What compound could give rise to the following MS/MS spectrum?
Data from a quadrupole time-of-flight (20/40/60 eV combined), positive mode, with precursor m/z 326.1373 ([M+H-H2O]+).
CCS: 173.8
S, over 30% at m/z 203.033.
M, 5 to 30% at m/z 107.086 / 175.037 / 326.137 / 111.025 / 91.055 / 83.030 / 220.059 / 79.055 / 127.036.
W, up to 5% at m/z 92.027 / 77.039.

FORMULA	C17H20F3NO3
SMILES	O=C(NCC1(C2(O)CCC2)CC1)c1cccc(OCC(F)(F)F)c1
